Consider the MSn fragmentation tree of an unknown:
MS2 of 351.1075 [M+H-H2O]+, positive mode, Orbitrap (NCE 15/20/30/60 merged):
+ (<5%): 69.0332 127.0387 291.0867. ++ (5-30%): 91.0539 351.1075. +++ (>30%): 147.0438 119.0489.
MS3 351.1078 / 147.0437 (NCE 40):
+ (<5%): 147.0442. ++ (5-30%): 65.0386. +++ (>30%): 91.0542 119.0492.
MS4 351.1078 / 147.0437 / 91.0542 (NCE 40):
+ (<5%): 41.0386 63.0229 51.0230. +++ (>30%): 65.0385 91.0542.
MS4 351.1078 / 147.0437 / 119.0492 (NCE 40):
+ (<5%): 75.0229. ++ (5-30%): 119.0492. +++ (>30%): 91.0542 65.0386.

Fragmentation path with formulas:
C17H19O8+, minus C8H12O6 gives C9H7O2+, minus C2O2 gives C7H7+
C17H19O8+, minus C8H12O6 gives C9H7O2+, minus CO gives C8H7O+
Which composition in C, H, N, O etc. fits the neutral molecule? C17H20O9
Compound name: [4-acetyloxy-2,5-dihydroxy-6-(hydroxymethyl)oxan-3-yl] (E)-3-(4-hydroxyphenyl)prop-2-enoate
SMILES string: CC(=O)OC1C(O)C(CO)OC(O)C1OC(=O)C=Cc1ccc(O)cc1
